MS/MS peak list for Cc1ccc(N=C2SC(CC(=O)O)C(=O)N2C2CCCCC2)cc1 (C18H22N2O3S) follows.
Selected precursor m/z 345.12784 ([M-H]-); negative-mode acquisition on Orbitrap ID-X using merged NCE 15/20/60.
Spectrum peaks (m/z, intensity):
41.00273 33 C2HO-
41.99797 40 CNO-
86.99021 146 C3H3OS-
106.06534 345 C7H8N-
130.97979 296 C4H3O3S-
132.04439 34 C8H6NO-
152.10686 172 C9H14NO-
158.05977 45 C10H8NO-
160.07548 999 C10H10NO-
247.12561 392
345.12582 25 C18H21N2O3S-
